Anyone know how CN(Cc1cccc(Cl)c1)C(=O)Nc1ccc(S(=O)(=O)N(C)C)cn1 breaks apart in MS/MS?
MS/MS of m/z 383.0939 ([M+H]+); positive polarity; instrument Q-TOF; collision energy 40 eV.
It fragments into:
strong (>30%): 125.0162
medium (5-30%): 185.0022 228.0442
weak (<5%): 89.0389 121.0406 137.0352
Ion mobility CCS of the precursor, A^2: 191.3
